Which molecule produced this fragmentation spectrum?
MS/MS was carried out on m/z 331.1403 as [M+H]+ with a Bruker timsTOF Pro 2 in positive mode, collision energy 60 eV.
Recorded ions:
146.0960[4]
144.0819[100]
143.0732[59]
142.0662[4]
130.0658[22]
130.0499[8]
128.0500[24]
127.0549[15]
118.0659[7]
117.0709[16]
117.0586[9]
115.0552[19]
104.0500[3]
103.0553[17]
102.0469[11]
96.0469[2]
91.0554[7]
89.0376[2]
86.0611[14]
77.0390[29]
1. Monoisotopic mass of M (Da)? 330.1328
2. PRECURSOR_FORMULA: C16H19N4O4+
3. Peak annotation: 130.0499 C5H8NO3+; 86.0611 C4H8NO+; 77.0390 C6H5+
4. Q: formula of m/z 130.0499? C5H8NO3+
5. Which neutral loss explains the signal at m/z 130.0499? C11H11N3O
6. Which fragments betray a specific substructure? 77.0390 = phenyl
7. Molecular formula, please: C16H18N4O4
8. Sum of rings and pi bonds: 10
9. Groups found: carboxylic acid; amide; benzene ring; morpholine
10. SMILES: Cc1c(CC(=O)N2CCOC(C(=O)O)C2)nnn1-c1ccccc1
